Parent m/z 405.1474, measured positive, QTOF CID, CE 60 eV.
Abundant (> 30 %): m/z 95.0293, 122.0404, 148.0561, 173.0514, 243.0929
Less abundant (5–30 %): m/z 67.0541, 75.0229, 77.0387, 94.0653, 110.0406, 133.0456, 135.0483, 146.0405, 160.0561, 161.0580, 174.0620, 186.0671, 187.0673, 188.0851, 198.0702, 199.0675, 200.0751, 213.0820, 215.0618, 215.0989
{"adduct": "[M+H]+", "neutral_mass": "404.1397", "formula": "C21H17FN6O2", "fragments": "243.0929 C14H12FN2O+; 215.0618 C12H8FN2O+; 200.0751 C12H9FN2+; 173.0514 C10H6FN2+; 95.0293 C6H4F+", "groups": "ester, benzene ring, pyrazole, aryl fluoride", "smiles": "O=C(Oc1ccc(-n2cnnn2)cc1)c1nn(-c2ccc(F)cc2)c2c1CCCC2"}
